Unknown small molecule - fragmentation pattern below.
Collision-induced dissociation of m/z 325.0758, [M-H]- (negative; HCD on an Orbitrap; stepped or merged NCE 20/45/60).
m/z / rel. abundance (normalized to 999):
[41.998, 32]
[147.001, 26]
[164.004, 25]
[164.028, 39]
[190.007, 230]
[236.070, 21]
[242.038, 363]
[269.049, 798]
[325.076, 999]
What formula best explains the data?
C16H14N4O2S
What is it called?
N-[2-(propionylamino)-1,3-benzothiazol-6-yl]nicotinamide
Which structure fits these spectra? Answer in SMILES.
CCC(=O)Nc1nc2ccc(NC(=O)c3cccnc3)cc2s1
